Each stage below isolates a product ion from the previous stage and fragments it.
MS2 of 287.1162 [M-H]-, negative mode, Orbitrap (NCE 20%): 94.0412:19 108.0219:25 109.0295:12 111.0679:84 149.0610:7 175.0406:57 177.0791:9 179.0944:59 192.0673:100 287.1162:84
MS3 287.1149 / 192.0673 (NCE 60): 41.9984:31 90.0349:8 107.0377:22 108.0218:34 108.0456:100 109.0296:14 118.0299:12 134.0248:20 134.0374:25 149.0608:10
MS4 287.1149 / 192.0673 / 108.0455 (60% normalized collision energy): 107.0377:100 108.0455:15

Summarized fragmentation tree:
C14H15N4O3-, minus C4H5N3 gives C10H10NO3-, minus C4H4O2 gives C6H6NO-
1. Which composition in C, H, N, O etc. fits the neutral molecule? C14H16N4O3
2. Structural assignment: CC(NC(=O)C1Oc2ccccc2OC1C)c1ncn[nH]1
